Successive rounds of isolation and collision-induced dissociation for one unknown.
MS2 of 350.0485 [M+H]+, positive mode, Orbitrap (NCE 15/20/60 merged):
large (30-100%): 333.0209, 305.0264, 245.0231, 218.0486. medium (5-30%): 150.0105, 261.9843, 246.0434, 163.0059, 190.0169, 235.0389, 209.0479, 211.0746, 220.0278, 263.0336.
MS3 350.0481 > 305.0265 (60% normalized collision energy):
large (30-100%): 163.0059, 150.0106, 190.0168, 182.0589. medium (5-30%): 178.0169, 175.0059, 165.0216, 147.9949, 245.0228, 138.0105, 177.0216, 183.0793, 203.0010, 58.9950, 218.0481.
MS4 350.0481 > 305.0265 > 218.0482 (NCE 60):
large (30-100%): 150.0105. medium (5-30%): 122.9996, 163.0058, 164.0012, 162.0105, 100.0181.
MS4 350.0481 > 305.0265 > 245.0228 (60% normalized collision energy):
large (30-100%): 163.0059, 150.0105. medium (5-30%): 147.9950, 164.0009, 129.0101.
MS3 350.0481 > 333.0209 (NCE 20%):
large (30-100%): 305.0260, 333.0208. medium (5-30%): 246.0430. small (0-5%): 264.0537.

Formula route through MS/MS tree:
C14H13ClN5O2S+ -(CH3NO)-> C13H10ClN4OS+ -(C2H4S)-> C11H6ClN4O+
C14H13ClN5O2S+ -(H3N)-> C14H10ClN4O2S+
- Top-ranked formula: C14H12ClN5O2S
- Compound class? Azoles / Pyrazoles
- SMILES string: S(c1nc2c(cnn2-c2cccc(Cl)c2)c(=O)[nH]1)C(C)C(N)=O
- Which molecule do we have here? HS38
